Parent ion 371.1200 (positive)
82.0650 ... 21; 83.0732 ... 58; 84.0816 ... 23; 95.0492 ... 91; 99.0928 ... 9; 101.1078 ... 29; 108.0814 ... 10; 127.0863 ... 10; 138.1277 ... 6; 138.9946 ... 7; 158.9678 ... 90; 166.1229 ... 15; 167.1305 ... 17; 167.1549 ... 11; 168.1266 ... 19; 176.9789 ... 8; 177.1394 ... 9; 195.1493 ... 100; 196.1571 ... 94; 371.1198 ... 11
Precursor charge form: [M+H]+. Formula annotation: C17H23ClN2O3S. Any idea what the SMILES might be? NCC1CCN(C(=O)C2(S(=O)(=O)c3ccc(Cl)cc3)CCCC2)C1. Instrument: Bruker timsTOF Pro 2. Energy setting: 40 eV. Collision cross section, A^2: 182.2.
